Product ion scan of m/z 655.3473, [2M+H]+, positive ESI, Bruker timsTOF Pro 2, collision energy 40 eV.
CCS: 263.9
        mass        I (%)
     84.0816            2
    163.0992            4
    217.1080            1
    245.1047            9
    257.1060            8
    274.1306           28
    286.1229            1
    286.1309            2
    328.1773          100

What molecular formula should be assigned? C17H21N5O2
Assign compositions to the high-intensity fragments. 328.1773 C17H22N5O2+, 274.1306 C13H16N5O2+, 245.1047 C12H13N4O2+, 163.0992 C8H11N4+
What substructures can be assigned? amide; lactam; pyridine; pyrazole
Give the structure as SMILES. Cc1nn(C)c2ncc(NC(=O)C3CC(=O)N(CC4CC4)C3)cc12
